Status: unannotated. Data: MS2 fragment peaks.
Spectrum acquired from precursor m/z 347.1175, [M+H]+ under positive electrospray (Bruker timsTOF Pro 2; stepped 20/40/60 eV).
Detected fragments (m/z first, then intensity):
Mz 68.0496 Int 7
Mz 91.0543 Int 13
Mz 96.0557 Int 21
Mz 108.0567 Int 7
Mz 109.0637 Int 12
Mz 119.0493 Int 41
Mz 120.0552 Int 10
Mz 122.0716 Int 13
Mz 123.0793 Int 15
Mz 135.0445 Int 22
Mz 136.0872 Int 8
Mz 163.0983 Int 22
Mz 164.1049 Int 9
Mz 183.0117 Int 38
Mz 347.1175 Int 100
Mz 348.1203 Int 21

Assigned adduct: [M+H]+. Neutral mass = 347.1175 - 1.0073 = 346.1102 Da.
Of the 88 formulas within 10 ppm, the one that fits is C16H18N4O3S (+0.8 ppm, RDBE 10).
Assign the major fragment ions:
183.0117 C8H7O3S+, loss of C8H12N4
163.0983 C8H11N4+, loss of C8H8O3S
136.0872 C7H10N3+, loss of C9H9NO3S
122.0716 C6H8N3+, loss of C10H11NO3S
119.0493 C8H7O+, loss of C8H12N4O2S
96.0557 C4H6N3+, loss of C12H13NO3S
91.0543 C7H7+, loss of C9H12N4O3S; benzyl/tropylium
Best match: O=S(=O)(c1ccc2c(c1)CCO2)N1CCN(c2cnccn2)CC1 [C16H18N4O3S]
